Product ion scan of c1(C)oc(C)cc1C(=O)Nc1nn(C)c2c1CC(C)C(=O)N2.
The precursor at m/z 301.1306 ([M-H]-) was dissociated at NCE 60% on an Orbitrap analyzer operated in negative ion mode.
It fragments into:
strong (>30%): 123.0669 179.0928
medium (5-30%): 72.0448 95.0496 108.0435 125.0713 150.0665 164.0694
